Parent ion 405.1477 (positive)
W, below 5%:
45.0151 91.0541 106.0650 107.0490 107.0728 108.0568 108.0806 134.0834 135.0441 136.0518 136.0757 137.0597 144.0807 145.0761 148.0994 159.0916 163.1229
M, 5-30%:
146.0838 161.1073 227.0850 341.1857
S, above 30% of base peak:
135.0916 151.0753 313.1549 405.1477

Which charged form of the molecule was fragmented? [M+H]+
Formula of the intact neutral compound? C20H24N2O5S
Determine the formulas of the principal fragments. 341.1857 C20H25N2O3+, 313.1549 C18H21N2O3+, 227.0850 C10H15N2O2S+, 161.1073 C10H13N2+, 151.0753 C9H11O2+, 146.0838 C9H10N2+, 144.0807 C10H10N+, 135.0916 C8H11N2+
In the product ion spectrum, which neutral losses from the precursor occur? O2S (sulfur dioxide) to 341.1857
Substructure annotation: amide; methoxy; aniline nitrogen; sulfonamide; benzene ring
Proposed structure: COc1ccc(CC(=O)Nc2cc(N3CCCS3(=O)=O)ccc2C)cc1OC
MS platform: Orbitrap ID-X
Energy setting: stepped or merged NCE 20/30/60
